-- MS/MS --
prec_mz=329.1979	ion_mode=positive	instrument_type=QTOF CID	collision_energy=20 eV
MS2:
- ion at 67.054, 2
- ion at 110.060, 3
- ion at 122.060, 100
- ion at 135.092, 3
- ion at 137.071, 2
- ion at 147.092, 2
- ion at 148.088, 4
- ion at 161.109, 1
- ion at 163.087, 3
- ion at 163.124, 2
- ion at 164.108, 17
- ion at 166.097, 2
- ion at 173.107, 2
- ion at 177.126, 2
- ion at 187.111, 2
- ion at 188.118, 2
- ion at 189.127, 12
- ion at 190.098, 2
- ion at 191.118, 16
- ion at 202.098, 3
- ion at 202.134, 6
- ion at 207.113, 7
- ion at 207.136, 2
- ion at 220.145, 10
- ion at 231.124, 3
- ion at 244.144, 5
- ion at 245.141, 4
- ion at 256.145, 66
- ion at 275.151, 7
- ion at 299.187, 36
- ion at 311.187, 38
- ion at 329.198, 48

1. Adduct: [M+H]+
2. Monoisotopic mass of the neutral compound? 328.1899
3. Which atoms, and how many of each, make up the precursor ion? C18H25N4O2+
4. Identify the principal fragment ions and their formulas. 311.187 C18H23N4O+; 256.145 C15H18N3O+; 122.060 C7H8NO+
5. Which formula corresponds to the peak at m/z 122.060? C7H8NO+
6. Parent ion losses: H2O (water) to 311.187
7. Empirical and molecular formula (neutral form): C18H24N4O2
8. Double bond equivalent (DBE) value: 9
9. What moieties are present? secondary amine; pyrazole
10. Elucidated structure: c1cc(C2OCCC2NCc2ncc(C3CC3)o2)n(CC2CC2)n1
